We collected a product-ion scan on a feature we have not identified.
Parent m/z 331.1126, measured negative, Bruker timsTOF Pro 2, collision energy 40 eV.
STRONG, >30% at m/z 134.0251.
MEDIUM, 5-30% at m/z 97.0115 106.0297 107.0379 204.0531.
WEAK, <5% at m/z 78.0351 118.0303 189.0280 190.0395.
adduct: [M-H]-
formula: C17H20N2O3S
smiles: CCN(CC(=O)Nc1ccc(OC)cc1)C(=O)c1ccc(C)s1
